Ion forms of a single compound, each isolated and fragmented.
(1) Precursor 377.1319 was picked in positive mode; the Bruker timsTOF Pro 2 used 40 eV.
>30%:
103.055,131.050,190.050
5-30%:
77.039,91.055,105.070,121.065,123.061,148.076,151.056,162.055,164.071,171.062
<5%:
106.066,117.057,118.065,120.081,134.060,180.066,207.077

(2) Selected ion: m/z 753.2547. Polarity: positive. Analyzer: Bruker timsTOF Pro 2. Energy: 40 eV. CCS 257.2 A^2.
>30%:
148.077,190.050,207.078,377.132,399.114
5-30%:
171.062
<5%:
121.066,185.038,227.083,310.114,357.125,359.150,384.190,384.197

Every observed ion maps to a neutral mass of 376.1246 from 377.1319 as [M+H]+, 376.1237 from 753.2547 as [2M+H]+.
1. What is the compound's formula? C19H18F2N2O4
2. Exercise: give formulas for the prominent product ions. from the [2M+H]+ precursor, 190.050 C10H8NO3+
3. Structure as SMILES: CC(NC(=O)c1cccc(N2CCOC2=O)c1)c1ccccc1OC(F)F
